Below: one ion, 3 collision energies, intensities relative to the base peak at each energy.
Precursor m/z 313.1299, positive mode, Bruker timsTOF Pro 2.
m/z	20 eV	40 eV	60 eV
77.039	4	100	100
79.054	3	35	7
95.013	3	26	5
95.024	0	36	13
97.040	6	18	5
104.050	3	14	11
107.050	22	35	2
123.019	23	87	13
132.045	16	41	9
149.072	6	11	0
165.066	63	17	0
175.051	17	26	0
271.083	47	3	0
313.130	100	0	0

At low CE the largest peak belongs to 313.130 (C16H17N4O3+); by high CE, 77.039 (C6H5+) is largest.
Adduct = [M+H]+
Fragments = 271.083 C13H11N4O3+; 175.051 C9H7N2O2+; 149.072 C8H9N2O+; 107.050 C7H7O+; 97.040 C4H5N2O+; 95.024 C4H3N2O+; 79.054 C6H7+; 77.039 C6H5+
Formula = C16H16N4O3
Smiles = CCCn1nc(-c2nc(COc3ccccc3)no2)ccc1=O
Name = 6-[3-(phenoxymethyl)-1,2,4-oxadiazol-5-yl]-2-propyl-2,3-dihydropyridazin-3-one
